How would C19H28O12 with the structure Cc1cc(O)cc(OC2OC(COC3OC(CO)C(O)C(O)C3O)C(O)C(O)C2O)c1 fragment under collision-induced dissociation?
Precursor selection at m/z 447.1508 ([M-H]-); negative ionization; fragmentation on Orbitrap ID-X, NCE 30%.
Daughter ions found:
[323.098,24] <C12H19O10->
[263.076,15] <C10H15O8->
[245.066,10] <C10H13O7->
[221.066,38] <C8H13O7->
[179.055,25] <C6H11O6->
[161.045,22] <C6H9O5->
[143.034,20] <C6H7O4->
[131.034,16] <C5H7O4->
[125.024,43] <C6H5O3->
[123.045,37] <C7H7O2->
[119.034,59] <C4H7O4->
[113.024,36] <C5H5O3->
[101.024,80] <C4H5O3->
[89.024,100] <C3H5O3->
[71.013,56] <C3H3O2->
[59.013,75] <C2H3O2->
